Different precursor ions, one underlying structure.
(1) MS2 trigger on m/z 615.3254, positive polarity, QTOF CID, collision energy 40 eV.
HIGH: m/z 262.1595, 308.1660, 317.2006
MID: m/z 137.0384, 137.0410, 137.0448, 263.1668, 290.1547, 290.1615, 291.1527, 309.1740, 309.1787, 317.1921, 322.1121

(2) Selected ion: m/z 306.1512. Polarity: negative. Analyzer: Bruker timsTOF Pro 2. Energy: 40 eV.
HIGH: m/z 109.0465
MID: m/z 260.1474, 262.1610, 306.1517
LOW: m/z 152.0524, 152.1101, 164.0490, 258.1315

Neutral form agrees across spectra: 307.1591 from 615.3254 as [2M+H]+, 307.1585 from 306.1512 as [M-H]-.
FORMULA	C17H22FNO3
FRAGMENTS	from the [2M+H]+ precursor, 308.1660 C17H23FNO3+; 290.1547 C17H21FNO2+
SMILES	Cc1cc(C(=O)N2CCCC(C(C)(C)C(=O)O)C2)ccc1F
